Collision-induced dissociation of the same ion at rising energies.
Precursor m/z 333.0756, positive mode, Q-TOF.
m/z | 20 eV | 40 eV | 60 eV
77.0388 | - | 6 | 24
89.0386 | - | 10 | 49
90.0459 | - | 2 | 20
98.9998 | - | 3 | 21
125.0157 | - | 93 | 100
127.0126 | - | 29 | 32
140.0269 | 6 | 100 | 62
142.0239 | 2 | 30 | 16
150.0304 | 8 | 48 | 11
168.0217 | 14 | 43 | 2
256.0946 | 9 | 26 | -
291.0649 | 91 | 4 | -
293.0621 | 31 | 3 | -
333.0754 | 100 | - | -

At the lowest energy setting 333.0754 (C15H14ClN4O3+) is the base peak; at the highest, 125.0157 (C7H6Cl+) is.
- Which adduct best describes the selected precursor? [M+H]+
- what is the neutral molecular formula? C15H13ClN4O3
- What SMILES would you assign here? Cc1c(Cl)cccc1NC(=O)c1nn(C)c(=O)c2noc(C)c12
